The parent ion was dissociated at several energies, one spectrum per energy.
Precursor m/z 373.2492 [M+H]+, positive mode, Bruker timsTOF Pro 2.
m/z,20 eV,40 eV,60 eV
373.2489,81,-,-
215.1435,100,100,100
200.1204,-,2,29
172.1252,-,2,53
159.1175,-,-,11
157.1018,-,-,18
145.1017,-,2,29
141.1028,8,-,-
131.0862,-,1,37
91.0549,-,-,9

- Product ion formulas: 215.1435 C15H19O+, 200.1204 C14H16O+, 172.1252 C13H16+, 159.1175 C12H15+, 157.1018 C12H13+, 145.1017 C11H13+, 131.0862 C10H11+
- What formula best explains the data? C22H32N2O3
- What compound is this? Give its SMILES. CC(=O)NCC1CN(C(=O)c2ccc3c(c2)C(C)(C)CCC3(C)C)CCO1
